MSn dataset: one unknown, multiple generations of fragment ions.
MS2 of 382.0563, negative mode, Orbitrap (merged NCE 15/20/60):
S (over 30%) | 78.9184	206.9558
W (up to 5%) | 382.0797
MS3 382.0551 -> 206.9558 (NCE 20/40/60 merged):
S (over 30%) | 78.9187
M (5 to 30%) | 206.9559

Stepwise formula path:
C19H17BrN3O- -(C11H13NO)-> C8H4BrN2-
Selected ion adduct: [M-H]-. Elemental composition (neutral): C19H18BrN3O. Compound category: Organoheterocyclic compounds > Pyridines and derivatives > Halopyridines. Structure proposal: CCCC(NC(=O)C(C#N)=Cc1cccc(Br)n1)c1ccccc1.
